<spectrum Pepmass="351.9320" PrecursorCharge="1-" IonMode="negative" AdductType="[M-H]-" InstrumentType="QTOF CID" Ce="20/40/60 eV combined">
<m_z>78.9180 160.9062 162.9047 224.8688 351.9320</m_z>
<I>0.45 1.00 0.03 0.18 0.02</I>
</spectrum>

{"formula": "C10H12BrNO4S2", "smiles": "CC1CCN(S(=O)(=O)c2sccc2Br)C1C(=O)O", "name": "1-[(3-bromothiophen-2-yl)sulfonyl]-3-methylpyrrolidine-2-carboxylic acid"}
